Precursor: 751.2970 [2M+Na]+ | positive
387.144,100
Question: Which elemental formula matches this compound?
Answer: C20H20N4O3
Question: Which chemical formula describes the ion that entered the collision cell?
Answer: C40H40N8NaO6+
Question: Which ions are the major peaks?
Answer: 387.144 C20H20N4NaO3+
Question: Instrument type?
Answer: Bruker timsTOF Pro 2
Question: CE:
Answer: 40 eV
Question: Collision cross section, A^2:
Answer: 271.7
